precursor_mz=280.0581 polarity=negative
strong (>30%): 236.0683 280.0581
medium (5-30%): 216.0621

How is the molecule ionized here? [M-H]-. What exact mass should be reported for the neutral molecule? 281.0664. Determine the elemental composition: C14H10F3NO2. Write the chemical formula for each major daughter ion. 236.0683 C13H9F3N-, 216.0621 C13H8F2N-. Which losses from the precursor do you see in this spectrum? CO2 (carbon dioxide) to 236.0683. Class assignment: Benzoic acids and derivatives. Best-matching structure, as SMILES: c1cc(Nc2ccccc2C(=O)O)cc(C(F)(F)F)c1. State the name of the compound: flufenamic acid. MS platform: Orbitrap ID-X. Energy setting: 20% (normalized).
